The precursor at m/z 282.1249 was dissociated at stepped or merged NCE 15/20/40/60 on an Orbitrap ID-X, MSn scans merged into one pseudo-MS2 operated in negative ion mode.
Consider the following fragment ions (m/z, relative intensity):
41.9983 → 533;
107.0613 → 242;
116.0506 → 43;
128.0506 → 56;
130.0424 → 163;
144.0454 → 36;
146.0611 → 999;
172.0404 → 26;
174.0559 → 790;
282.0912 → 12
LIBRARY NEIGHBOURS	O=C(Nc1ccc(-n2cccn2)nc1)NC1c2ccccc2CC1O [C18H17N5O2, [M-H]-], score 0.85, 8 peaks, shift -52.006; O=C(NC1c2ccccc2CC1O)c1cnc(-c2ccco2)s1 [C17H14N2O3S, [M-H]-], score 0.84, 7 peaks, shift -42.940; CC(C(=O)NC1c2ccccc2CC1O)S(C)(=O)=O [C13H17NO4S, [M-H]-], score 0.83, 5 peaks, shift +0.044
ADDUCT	[M-H]-
CANDIDATE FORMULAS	C16H17N3O2 (+0.4 ppm), C8H19ClFN7O (-0.7 ppm), C10H23Cl2N5 (-3.1 ppm), C13H18FN3O3 (-3.7 ppm), C11H17F4N3O (+4.9 ppm); 11 CHNOPSFCl formulas within 5 ppm
FORMULA	C16H17N3O2
DIAGNOSTIC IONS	41.9983 = cyanate
SMILES	Cc1cnccc1NC(=O)NC1c2ccccc2CC1O
